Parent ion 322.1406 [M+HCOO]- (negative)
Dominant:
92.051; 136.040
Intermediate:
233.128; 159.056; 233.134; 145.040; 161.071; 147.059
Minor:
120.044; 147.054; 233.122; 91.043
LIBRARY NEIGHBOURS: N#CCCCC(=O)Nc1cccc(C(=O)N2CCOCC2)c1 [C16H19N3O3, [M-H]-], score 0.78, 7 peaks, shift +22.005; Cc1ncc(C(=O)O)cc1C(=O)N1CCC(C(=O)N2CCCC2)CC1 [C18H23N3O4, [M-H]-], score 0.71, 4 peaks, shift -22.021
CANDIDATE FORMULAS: C12H21F2N3S (-0.1 ppm), C14H19N3O3 (-0.9 ppm), C9H19F4N3O2 (+3.8 ppm), C12H24NO4P (-6.8 ppm); 12 CHNOPSFCl formulas within 10 ppm
FORMULA: C14H19N3O3
NAME: [3-(3,3-dimethylmorpholine-4-carbonyl)phenyl]urea
SMILES: CC1(C)COCCN1C(=O)c1cccc(NC(N)=O)c1
INSTRUMENT: Bruker timsTOF Pro 2
COLLISION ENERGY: 60 eV
CCS: 176.3
